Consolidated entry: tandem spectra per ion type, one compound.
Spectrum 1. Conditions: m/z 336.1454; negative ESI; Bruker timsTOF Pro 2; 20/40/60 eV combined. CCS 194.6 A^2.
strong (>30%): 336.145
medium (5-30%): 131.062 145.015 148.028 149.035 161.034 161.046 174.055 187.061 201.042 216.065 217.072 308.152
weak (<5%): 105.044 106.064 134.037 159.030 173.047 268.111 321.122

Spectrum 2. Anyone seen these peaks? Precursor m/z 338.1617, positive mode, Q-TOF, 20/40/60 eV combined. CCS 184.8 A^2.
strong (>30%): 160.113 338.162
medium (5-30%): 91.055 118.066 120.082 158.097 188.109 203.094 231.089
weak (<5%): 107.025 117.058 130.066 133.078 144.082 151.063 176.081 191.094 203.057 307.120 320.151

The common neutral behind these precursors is 337.1527 from 336.1454 as [M-H]-, 337.1544 from 338.1617 as [M+H]+.
- Empirical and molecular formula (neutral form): C18H19N5O2
- For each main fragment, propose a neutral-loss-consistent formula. from the [M+H]+ precursor, 231.089 C11H11N4O2+; 203.094 C10H11N4O+; 160.113 C11H14N+; 118.066 C8H8N+; 91.055 C7H7+
- Inferred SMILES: Cc1ccc(N2CCCC(Nc3ncnc4onc(C)c34)C2=O)cc1
